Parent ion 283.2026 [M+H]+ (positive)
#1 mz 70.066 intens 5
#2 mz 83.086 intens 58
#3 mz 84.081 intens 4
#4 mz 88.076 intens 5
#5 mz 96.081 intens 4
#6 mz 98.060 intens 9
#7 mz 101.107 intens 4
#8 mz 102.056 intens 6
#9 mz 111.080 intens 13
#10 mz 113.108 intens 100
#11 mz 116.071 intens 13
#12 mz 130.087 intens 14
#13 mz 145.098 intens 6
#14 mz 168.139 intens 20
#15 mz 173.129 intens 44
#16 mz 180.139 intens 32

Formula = C15H26N2O3
Smiles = O=C(O)CCN1CCCN(C(=O)CC2CCCC2)CC1
Name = 3-[4-(2-cyclopentylacetyl)-1,4-diazepan-1-yl]propanoic acid
Instrument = Bruker timsTOF Pro 2
Collision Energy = 40 eV
